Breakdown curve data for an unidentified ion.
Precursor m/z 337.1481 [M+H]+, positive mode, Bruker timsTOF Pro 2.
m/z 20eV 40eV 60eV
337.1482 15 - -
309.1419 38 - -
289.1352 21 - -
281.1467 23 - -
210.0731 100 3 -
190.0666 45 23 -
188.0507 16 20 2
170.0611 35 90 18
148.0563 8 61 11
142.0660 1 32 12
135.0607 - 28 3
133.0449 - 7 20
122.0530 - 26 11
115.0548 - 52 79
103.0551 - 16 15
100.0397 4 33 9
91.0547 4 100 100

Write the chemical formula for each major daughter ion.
100.0397 C4H6NO2+; 91.0547 C7H7+
Neutral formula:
C16H18F2N4O2
Structure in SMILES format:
COC1CCN(C(=O)c2cn(CC(F)(F)c3ccccc3)nn2)C1
